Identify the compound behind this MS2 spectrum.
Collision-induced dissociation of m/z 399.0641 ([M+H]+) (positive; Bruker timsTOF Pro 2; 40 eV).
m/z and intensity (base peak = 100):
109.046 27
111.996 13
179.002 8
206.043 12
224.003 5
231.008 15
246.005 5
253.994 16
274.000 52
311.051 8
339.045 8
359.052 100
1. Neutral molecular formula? C17H11ClF4N4O
2. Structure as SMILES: Cc1cc(F)cc(NC(=O)c2cnn(-c3ncccc3Cl)c2C(F)(F)F)c1
